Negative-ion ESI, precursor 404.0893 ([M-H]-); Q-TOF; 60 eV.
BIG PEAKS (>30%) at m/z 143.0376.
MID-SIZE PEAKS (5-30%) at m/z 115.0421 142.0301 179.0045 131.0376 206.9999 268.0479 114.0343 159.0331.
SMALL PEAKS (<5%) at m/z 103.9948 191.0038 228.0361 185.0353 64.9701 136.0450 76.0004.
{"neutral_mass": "405.0970", "precursor_ion": "C16H17F3N3O4S-", "fragments": "185.0353 C10H5N2O2-, 142.0301 C9H4NO-, 103.9948 C3F2NO-, 64.9701 HO2S-", "formula": "C16H18F3N3O4S", "smiles": "CCN(CC)S(=O)(=O)c1ccc2nc(O)cc(C(=O)NCC(F)(F)F)c2c1"}
